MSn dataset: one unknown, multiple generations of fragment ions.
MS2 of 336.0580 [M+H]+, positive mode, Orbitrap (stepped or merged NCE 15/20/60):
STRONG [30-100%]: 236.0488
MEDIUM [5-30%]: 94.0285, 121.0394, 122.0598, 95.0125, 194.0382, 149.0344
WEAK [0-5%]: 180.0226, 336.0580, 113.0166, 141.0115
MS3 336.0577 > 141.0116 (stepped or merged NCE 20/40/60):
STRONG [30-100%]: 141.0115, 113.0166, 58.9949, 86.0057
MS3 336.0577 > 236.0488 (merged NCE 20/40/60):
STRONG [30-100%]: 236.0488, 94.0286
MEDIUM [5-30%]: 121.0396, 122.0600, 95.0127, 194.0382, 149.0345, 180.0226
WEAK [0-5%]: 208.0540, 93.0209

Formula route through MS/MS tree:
C13H14N5O2S2+ -(C8H9N3OS)-> C5H5N2OS+
C13H14N5O2S2+ -(C3H4N2S)-> C10H10N3O2S+
formula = C13H13N5O2S2
smiles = CCn1c(SCC(=O)Nc2nccs2)nnc1-c1ccco1
